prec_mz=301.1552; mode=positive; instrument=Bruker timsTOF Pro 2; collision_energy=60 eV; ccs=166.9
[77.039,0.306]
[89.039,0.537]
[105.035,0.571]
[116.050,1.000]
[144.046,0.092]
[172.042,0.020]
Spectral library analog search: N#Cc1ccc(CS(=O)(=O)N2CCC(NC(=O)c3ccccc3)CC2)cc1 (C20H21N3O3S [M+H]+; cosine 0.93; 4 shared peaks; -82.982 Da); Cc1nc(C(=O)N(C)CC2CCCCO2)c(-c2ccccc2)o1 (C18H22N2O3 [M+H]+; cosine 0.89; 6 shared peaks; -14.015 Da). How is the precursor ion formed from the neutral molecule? [M+H]+. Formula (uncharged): C17H20N2O3. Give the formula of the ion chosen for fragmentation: C17H21N2O3+. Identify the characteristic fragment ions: 77.039 = phenyl. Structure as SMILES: C1CCC(CO)CN(C(=O)c2ncoc2-c2ccccc2)C1.
